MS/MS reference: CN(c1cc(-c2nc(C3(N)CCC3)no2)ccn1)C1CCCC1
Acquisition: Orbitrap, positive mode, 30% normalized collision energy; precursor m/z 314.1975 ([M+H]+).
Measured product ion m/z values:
mz	Relative intensity	ion
177.077	100	C8H9N4O+
70.065	48	C4H8N+
245.140	35	C13H17N4O+
135.055	15
229.109	5	C12H13N4O+
42.034	4	C2H4N+
246.135	3	C12H16N5O+
69.070	2	C5H9+
